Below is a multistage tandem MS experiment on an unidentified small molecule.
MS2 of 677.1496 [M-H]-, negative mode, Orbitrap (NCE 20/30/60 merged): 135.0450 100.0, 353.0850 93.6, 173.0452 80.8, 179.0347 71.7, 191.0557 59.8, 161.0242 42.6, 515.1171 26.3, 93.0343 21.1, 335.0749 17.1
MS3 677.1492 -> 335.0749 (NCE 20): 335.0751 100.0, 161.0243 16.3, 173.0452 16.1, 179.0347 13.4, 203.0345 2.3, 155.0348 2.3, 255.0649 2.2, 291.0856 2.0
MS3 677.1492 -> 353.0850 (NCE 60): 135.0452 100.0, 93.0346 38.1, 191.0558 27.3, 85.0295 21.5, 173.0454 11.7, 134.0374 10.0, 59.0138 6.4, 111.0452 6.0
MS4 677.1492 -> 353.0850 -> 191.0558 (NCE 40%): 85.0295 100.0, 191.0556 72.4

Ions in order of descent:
C34H29O15- -(C18H14O7)-> C16H15O8-
- Based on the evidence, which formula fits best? C34H30O15
- Is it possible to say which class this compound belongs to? Organooxygen compounds / Alcohols and polyols
- Biosynthetic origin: Shikimates and Phenylpropanoids / Phenylpropanoids (C6-C3)
- Structure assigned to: 3,4,5-tricaffeoylquinic acid
- Proposed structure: O=C(C=Cc1ccc(O)c(O)c1)OC1CC(O)(C(=O)O)CC(OC(=O)C=Cc2ccc(O)c(O)c2)C1OC(=O)C=Cc1ccc(O)c(O)c1
- Natural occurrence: Ipomoea batatas, Artemisia annua
